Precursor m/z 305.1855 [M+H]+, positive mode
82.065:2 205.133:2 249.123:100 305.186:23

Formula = C17H24N2O3
Groups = methoxy; aniline nitrogen; carbamate; benzene ring; piperazine; pyrrolidine
Smiles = CC(C)(C)OC(=O)N1CC2CC1CN2c1ccccc1OC
Instrument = Orbitrap ID-X
Collision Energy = 15% (normalized)
